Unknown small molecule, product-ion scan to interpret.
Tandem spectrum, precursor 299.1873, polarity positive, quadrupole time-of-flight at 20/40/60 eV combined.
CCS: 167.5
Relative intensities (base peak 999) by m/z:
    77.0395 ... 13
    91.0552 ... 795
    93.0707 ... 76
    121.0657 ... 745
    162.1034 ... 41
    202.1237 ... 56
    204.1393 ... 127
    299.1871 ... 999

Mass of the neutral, [M+H]+ basis: 299.1873 - 1.0073 = 298.1800 Da
Entry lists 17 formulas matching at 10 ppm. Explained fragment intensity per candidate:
C14H23FN4O2 -1.6 ppm, 100%
C17H22N4O +2.2 ppm, 100%
C15H27N2O2P -3.3 ppm, 97%
C11H24F2N4O3 -5.4 ppm, 97%
C14H26N4OS -9.1 ppm, 97%
Result: C17H22N4O (+2.2 ppm, RDBE 9). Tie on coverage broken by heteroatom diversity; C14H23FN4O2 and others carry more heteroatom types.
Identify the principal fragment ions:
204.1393 C13H18NO+, loss of C4H5N3
202.1237 C13H16NO+, loss of C4H7N3
162.1034 C9H12N3+, loss of C8H11NO
121.0657 C8H9O+, loss of C9H14N4
93.0707 C7H9+, loss of C10H14N4O
91.0552 C7H7+, loss of C10H16N4O; benzyl/tropylium
Substructure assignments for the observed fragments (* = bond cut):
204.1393 *C1CCN(Cc2ccccc2OC)CC1
202.1237 *C1CCN(Cc2ccccc2OC)CC1
162.1034 *CCC(CC*)Nc1cccnn1
121.0657 *Cc1ccccc1OC
The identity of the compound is COc1ccccc1CN1CCC(Nc2cccnn2)CC1, formula C17H22N4O.
